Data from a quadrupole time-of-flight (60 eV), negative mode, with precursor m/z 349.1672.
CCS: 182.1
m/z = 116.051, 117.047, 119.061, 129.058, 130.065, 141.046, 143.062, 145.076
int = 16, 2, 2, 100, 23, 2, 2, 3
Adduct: [M-H]-
Formula: C20H22N4O2
Smiles: O=C(O)c1cccnc1CN1CCN(Cc2cc3ccccc3[nH]2)CC1
